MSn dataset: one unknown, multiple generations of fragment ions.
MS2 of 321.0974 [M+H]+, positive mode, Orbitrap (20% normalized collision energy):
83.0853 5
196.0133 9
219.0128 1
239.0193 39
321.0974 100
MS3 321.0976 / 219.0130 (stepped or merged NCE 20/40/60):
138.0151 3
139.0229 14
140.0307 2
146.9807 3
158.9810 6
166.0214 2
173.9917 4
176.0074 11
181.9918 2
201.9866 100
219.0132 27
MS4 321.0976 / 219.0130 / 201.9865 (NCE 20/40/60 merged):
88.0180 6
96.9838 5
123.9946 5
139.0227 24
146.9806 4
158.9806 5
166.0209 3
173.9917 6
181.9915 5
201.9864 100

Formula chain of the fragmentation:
C14H17ClF3N2O+, minus C6H11F gives C8H6ClF2N2O+, minus H3N gives C8H3ClF2NO+
{"formula": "C14H16ClF3N2O", "smiles": "C1CCCCC1NC(=O)Nc1ccc(Cl)c(C(F)(F)F)c1"}
